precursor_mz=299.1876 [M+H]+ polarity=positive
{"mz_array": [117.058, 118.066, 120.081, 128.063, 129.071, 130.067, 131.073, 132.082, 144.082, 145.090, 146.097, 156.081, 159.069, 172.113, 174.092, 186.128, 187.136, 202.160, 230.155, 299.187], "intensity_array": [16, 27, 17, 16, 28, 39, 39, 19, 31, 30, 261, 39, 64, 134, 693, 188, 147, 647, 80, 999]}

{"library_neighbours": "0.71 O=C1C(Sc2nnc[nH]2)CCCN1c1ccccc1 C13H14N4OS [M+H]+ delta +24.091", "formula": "C17H22N4O", "precursor_ion": "C17H23N4O+", "smiles": "CC(C(=O)N1CCc2cc(C(C)(C)C)ccc21)n1cncn1", "instrument": "Bruker timsTOF Pro 2", "collision_energy": "20/40/60 eV combined", "ccs": "185.0"}
